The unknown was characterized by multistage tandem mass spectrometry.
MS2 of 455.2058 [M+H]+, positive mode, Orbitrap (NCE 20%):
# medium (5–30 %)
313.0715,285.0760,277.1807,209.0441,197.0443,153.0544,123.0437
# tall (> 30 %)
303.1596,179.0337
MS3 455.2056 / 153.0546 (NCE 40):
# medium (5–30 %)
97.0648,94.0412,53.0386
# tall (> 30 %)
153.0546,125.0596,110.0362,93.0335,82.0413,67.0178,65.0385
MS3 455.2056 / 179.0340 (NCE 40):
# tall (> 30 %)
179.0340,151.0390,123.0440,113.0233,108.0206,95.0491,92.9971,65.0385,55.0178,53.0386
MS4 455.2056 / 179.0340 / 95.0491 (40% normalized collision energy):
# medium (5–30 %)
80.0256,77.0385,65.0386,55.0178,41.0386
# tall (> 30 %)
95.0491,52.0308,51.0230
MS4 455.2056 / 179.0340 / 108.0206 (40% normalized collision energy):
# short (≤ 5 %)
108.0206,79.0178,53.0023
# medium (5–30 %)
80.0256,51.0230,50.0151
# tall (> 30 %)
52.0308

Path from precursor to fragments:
C26H31O7+, minus C18H22O4 gives C8H9O3+
C26H31O7+, minus C17H24O3 gives C9H7O4+, minus C3O3 gives C6H7O+
C26H31O7+, minus C17H24O3 gives C9H7O4+, minus C3H3O2 gives C6H4O2+
Best-fit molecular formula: C26H30O7
What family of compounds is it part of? Flavonoids / Flavans
Classify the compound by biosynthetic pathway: Shikimates and Phenylpropanoids / Flavonoids / Dihydroflavonols
Assigned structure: C=C(C)C(CC=C(C)C)Cc1c(O)cc(OC)c2c1OC(c1ccc(O)cc1O)C(O)C2=O
Name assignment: Kushenol I
